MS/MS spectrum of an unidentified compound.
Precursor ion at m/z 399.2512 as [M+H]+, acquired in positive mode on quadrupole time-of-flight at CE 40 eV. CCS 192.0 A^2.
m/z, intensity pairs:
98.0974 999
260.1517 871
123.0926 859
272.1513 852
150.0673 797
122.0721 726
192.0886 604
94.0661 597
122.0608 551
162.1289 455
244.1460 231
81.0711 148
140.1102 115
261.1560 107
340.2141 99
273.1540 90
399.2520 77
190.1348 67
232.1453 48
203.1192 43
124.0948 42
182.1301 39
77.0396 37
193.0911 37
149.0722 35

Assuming [M+H]+, subtracting the adduct gives 399.2512 - 1.0073 = 398.2439 Da for the neutral.
Candidate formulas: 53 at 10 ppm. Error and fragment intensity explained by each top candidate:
C19H35N4O3P -1.9 ppm, 94%
C21H30N6O2 +2.3 ppm, 97%
C20H35ClN4O2 -2.3 ppm, 92%
C20H34N2O6 +5.6 ppm, 93%
Note: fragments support C21H30N6O2 best. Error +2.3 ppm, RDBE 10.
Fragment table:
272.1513 C14H18N5O+, loss of C7H13NO
260.1517 C13H18N5O+, loss of C8H13NO
192.0886 C8H10N5O+, loss of C13H21NO
150.0673 C7H8N3O+, loss of C14H23N3O
123.0926 C7H11N2+, loss of C14H20N4O2
122.0721 C6H8N3+, loss of C15H23N3O2
98.0974 C6H12N+, loss of C15H19N5O2
Result: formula C21H30N6O2, SMILES CC(=O)NC1(c2noc(C3CCc4nnn(C5CCCC5)c4C3)n2)CCCCC1
